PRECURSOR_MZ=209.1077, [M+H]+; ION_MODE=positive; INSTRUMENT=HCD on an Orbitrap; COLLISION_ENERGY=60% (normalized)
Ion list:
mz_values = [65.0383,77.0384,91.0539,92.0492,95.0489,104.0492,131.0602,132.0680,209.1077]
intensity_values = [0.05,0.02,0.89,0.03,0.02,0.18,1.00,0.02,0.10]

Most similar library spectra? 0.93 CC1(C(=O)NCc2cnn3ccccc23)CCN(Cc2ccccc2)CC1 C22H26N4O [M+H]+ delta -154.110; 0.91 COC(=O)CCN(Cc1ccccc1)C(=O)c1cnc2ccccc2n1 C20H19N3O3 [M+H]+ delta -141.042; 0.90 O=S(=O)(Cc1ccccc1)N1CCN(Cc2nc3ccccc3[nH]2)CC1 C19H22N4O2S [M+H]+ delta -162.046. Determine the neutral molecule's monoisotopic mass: 208.1000. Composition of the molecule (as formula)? C14H12N2. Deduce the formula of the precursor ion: C14H13N2+. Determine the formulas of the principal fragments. 131.0602 C8H7N2+, 91.0539 C7H7+. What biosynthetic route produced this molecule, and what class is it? Alkaloids / Anthranilic acid alkaloids. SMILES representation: c1ccc(Cc2nc3ccccc3[nH]2)cc1. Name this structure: Bendazol. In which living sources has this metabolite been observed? Illicium verum.
